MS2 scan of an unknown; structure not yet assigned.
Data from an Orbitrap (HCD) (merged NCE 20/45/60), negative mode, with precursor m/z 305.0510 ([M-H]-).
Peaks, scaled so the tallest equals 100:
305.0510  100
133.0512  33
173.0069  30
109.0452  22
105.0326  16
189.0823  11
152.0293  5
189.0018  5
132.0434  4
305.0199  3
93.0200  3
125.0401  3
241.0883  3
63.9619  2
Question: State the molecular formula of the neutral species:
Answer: C13H11FN4O2S
Question: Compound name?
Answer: 4-FLUORO-3-METHYL-N-{[1,2,4]TRIAZOLO[4,3-A]PYRIDIN-8-YL}BENZENE-1-SULFONAMIDE
Question: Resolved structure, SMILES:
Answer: Cc1cc(S(=O)(=O)Nc2cccn3cnnc23)ccc1F
